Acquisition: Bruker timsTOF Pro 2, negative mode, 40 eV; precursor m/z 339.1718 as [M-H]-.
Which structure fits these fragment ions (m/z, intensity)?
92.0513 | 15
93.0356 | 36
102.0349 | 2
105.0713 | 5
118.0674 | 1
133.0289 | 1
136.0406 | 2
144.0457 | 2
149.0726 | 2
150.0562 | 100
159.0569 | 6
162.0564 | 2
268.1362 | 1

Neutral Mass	340.1787
Formula	C20H24N2O3
Fragments	159.0569 C9H7N2O-, 150.0562 C8H8NO2-, 105.0713 C8H9-, 93.0356 C6H5O-, 92.0513 C6H6N-
Smiles	CNC(=O)c1ccccc1OCC(=O)NC(C)Cc1ccccc1C
Name	N-methyl-2-({[1-(2-methylphenyl)propan-2-yl]carbamoyl}methoxy)benzamide
